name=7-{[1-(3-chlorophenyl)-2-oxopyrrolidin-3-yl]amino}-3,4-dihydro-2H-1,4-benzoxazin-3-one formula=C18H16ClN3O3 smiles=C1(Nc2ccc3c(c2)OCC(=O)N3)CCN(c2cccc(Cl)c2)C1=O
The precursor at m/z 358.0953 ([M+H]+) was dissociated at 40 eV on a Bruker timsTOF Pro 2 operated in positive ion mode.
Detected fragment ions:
INTENSE | 164.0588
MODERATE | 135.0560, 136.0638, 140.0269, 191.0820
FAINT | 203.0462, 231.0770
CCS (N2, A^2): 191.8
